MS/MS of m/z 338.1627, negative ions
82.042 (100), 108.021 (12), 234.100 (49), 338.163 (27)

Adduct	[M-H]-
Neutral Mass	339.1695
Formula	C18H21N5O2
Precursor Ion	C18H20N5O2-
Smiles	Cc1noc(C)c1CNC(=O)Nc1ccnn1CCc1ccccc1
Instrument	Bruker timsTOF Pro 2
Collision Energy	20 eV
Ccs	185.8
